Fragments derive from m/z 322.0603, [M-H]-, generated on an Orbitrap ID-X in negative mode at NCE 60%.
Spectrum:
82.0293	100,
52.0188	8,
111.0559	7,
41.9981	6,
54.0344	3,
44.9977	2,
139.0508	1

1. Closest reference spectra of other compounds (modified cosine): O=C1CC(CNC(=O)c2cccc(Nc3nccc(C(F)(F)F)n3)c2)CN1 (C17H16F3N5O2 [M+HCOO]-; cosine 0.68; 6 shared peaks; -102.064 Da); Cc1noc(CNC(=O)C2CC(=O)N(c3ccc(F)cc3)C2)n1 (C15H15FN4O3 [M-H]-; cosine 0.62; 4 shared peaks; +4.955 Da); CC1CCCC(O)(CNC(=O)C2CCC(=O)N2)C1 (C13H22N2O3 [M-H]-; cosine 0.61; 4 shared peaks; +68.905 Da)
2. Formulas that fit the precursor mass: C14H14ClN3O4 (+0.9 ppm), C10H15FN3O6P (-2.1 ppm), C12H19ClNO5P (-4.2 ppm), C12H18FNO4S2 (+4.5 ppm); 39 CHNOPSFCl formulas within 5 ppm
3. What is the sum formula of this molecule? C14H14ClN3O4
4. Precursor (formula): C14H13ClN3O4-
5. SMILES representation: CN1N=C(C(=O)NC(C(=O)O)c2ccc(Cl)cc2)CCC1=O
